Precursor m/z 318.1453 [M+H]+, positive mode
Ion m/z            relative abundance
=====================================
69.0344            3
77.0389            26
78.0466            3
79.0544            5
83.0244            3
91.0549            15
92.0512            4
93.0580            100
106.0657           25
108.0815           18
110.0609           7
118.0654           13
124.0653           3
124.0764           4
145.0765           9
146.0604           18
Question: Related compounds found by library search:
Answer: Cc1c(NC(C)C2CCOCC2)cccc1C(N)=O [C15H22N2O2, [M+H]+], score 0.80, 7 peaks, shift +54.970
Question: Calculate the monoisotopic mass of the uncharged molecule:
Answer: 317.1376
Question: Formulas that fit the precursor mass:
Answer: C16H19N3O4 (+1.5 ppm), C13H23ClF3NO2 (+3.4 ppm), C13H26ClF2NOS (-3.6 ppm), C15H22F2NO2P (+7.6 ppm), C13H23N3O4S (-9.2 ppm); 42 CHNOPSFCl formulas within 10 ppm
Question: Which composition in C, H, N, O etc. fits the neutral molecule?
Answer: C16H19N3O4
Question: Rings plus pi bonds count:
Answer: 9
Question: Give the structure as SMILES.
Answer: COC(=O)CC(C)c1nc(CC(=O)N(C)c2ccccc2)no1
Question: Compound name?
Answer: methyl 3-(3-{[methyl(phenyl)carbamoyl]methyl}-1,2,4-oxadiazol-5-yl)butanoate
Question: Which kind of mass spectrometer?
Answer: Bruker timsTOF Pro 2
Question: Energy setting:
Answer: 60 eV
Question: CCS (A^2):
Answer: 175.4
